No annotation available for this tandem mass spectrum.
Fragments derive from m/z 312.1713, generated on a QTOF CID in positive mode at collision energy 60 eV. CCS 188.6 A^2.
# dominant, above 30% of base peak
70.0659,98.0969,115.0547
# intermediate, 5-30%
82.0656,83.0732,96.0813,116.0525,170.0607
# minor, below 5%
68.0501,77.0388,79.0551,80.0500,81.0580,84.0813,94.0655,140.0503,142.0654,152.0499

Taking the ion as [M+H]+, the neutral mass is 312.1713 - 1.0073 = 311.1640 Da.
Exam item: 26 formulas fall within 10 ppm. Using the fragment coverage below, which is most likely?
C11H21N9S -0.1 ppm, 70%
C9H23FN7O2P +1.7 ppm, 78%
C18H21N3O2 +2.1 ppm, 77%
C8H19F2N9O2 +3.4 ppm, 75%
C13H22ClN7 +4.8 ppm, 73%
Tie-break: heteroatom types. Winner C18H21N3O2 (+2.1 ppm, RDBE 10); runner-up C9H23FN7O2P needs more element kinds.
Product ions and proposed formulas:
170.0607 C11H8NO+, loss of C7H14N2O
140.0503 C10H6N+, loss of C8H16N2O2
98.0969 C6H12N+, loss of C12H10N2O2
96.0813 C6H10N+, loss of C12H12N2O2
83.0732 C5H9N+, loss of C13H13N2O2
82.0656 C5H8N+, loss of C13H14N2O2
81.0580 C5H7N+, loss of C13H15N2O2
70.0659 C4H8N+, loss of C14H14N2O2
68.0501 C4H6N+, loss of C14H16N2O2
Correct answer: CN1CCCC(NC(=O)c2ccc(Oc3ccccc3)cn2)C1 with formula C18H21N3O2
